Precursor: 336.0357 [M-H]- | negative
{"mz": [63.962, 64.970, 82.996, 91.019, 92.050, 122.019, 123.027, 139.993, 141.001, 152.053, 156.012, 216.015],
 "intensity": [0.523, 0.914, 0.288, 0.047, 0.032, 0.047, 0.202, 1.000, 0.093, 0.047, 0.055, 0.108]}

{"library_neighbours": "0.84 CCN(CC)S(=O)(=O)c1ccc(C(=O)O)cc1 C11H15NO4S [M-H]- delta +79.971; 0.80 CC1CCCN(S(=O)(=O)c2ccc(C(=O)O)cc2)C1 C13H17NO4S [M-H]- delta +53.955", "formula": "C15H15NO4S2", "smiles": "O=C(O)c1ccc(S(=O)(=O)N2CCCC2c2ccsc2)cc1", "instrument": "Orbitrap ID-X", "collision_energy": "NCE 60"}
